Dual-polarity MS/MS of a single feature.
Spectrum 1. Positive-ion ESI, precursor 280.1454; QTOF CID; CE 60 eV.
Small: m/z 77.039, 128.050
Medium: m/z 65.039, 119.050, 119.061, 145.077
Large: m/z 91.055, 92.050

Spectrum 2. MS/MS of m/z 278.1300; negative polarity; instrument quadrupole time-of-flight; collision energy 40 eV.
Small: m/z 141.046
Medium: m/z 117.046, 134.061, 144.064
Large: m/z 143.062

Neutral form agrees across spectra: 279.1381 from 280.1454 as [M+H]+, 279.1373 from 278.1300 as [M-H]-.
Q: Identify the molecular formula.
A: C17H17N3O
Q: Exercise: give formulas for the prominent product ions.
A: from the [M-H]- precursor, 143.062 C9H7N2-; 134.061 C8H8NO-; 117.046 C7H5N2-
Q: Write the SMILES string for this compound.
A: Cc1ccc(C(=O)NC(C)c2nc3ccccc3[nH]2)cc1
Q: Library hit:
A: N-[(1S)-1-(1H-1,3-benzodiazol-2-yl)ethyl]-4-methylbenzamide
